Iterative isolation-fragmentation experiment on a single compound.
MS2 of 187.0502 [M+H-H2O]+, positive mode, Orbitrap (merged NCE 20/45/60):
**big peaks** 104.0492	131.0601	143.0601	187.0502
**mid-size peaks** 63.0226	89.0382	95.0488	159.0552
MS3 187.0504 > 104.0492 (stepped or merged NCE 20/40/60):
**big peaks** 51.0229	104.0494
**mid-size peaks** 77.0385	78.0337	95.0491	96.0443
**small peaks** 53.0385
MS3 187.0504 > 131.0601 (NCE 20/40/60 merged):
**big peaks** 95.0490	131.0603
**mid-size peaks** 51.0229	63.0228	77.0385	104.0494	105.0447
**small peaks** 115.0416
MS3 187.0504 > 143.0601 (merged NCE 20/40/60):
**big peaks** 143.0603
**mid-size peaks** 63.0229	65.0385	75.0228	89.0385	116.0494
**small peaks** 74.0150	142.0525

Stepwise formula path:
C10H7N2O2+ -(C2O2)-> C8H7N2+
C10H7N2O2+ -(CO2)-> C9H7N2+
State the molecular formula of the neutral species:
C10H8N2O3
Structure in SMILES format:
O=C(O)c1cc(-n2ccnc2)ccc1O
